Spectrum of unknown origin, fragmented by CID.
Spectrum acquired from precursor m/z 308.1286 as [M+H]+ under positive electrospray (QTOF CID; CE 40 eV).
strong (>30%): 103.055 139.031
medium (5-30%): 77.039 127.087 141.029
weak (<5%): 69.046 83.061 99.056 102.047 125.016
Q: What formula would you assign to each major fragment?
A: 139.031 C8H8Cl+, 103.055 C8H7+, 77.039 C6H5+
Q: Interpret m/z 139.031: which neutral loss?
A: C6H11N5O
Q: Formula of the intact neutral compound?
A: C14H18ClN5O
Q: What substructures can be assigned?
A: benzene ring; aryl chloride
Q: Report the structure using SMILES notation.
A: C1CN(c2nnnn2CCc2ccc(Cl)cc2)CCCO1
Q: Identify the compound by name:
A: 4-{1-[2-(4-chlorophenyl)ethyl]-1H-1,2,3,4-tetrazol-5-yl}-1,4-oxazepane
